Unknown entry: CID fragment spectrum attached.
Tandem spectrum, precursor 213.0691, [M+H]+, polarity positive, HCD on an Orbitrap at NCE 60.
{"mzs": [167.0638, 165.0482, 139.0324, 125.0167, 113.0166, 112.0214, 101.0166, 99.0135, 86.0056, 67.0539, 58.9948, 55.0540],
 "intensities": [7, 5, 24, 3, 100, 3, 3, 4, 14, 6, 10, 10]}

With [M+H]+ as the ion type, we get M = 213.0691 - 1.0073 = 212.0618.
Within 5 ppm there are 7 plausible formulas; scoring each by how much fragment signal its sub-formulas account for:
C9H12N2O2S -0.6 ppm, 100%
C8H14ClFO3 +1.3 ppm, 60%
C9H9F5 -2.9 ppm, 9%
C17H8 -3.7 ppm, 9%
m/z 86.0056 unexplained by C8H14ClFO3; explained by C9H12N2O2S as C3H4NS+.
C9H12N2O2S was retained as the molecular formula: -0.6 ppm, RDBE 5, best fragment agreement.
Product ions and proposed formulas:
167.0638 C8H11N2S+, loss of formic acid (or H2O + CO) (CH2O2)
165.0482 C8H9N2S+, loss of CH4O2
139.0324 C6H7N2S+, loss of C3H6O2
113.0166 C4H5N2S+, loss of C5H8O2
86.0056 C3H4NS+, loss of C6H9NO2
67.0539 C5H7+, loss of C4H6N2O2S
55.0540 C4H7+, loss of C5H6N2O2S
So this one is 1-(1,3-thiazol-2-yl)piperidine-4-carboxylic Acid, C9H12N2O2S, with SMILES O=C(O)C1CCN(c2nccs2)CC1.
